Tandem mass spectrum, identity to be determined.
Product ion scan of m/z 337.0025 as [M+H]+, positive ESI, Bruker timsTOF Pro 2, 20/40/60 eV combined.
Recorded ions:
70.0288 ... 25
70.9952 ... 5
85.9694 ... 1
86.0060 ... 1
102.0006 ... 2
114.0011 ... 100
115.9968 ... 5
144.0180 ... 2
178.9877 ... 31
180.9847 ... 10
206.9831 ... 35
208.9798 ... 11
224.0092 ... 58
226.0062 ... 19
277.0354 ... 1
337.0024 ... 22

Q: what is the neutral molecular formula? C12H8ClF3N2O2S
Structural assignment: O=C(NCc1csc(=O)[nH]1)c1cc(Cl)cc(C(F)(F)F)c1
Give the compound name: 3-chloro-N-[(2-oxo-2,3-dihydro-1,3-thiazol-4-yl)methyl]-5-(trifluoromethyl)benzamide
